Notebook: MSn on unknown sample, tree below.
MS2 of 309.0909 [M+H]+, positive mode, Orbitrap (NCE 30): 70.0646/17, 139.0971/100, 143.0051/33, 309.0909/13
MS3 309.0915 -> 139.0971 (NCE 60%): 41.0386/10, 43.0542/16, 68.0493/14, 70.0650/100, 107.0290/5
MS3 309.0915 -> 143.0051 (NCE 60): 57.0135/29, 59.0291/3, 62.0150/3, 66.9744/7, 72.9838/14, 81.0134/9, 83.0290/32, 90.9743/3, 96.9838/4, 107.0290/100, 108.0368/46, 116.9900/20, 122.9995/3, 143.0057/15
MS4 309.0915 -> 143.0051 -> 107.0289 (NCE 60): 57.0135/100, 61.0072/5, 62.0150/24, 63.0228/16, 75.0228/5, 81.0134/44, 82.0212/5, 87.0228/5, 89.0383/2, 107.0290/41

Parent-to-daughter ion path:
C14H15ClFN4O+ -(C8H4ClFO)-> C6H11N4+
C14H15ClFN4O+ -(C7H10N4O)-> C7H5ClF+ -(ClH)-> C7H4F+
{"formula": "C14H14ClFN4O", "smiles": "O=C(Cc1c(F)cccc1Cl)N1CCC(n2nccn2)C1"}
